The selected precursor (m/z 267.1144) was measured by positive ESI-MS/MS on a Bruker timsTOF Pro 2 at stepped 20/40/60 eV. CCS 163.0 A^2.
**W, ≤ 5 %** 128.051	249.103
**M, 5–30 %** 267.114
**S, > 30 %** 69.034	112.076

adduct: [M+H]+
candidate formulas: C15H19ClO2 (-0.9 ppm), C13H15FN2O3 (+1.7 ppm), C8H19ClN6S (-3.5 ppm), C13H15F5 (-8.5 ppm), C11H15ClN6 (+9.2 ppm); 21 CHNOPSFCl formulas within 10 ppm
formula: C13H15FN2O3
groups: amide, lactam, phenol, benzene ring, aryl fluoride
smiles: CC1CC(=O)NC(C(=O)Nc2cccc(F)c2O)C1
